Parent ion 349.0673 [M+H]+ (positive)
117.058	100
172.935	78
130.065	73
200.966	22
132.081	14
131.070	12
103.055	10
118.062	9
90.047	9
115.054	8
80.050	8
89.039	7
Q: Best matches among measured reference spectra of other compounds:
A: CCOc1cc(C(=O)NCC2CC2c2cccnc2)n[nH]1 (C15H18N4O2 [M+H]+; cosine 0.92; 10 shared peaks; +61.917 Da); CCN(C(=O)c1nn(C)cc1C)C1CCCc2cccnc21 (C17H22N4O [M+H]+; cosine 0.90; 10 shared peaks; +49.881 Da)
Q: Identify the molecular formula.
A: C15H17BrN4O
Q: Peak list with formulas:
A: 172.935 C4H2BrN2O+, 130.065 C9H8N+, 117.058 C8H7N+
Q: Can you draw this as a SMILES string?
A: CCn1cc(Br)c(C(=O)NC(c2cccnc2)C2CC2)n1
Q: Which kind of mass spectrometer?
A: Bruker timsTOF Pro 2
Q: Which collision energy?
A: 60 eV
Q: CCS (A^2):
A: 181.5
